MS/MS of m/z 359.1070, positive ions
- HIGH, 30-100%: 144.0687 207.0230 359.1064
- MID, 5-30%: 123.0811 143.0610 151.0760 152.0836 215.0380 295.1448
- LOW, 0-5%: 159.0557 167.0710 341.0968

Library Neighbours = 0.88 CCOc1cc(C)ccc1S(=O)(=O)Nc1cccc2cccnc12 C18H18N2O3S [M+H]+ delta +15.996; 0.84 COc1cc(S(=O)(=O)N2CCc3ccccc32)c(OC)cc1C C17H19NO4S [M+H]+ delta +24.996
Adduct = [M+H]+
Formula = C18H18N2O4S
Smiles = COc1cc(S(=O)(=O)Nc2cccc3cccnc23)c(OC)cc1C
Instrument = Bruker timsTOF Pro 2
Collision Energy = 20 eV
Ccs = 179.2
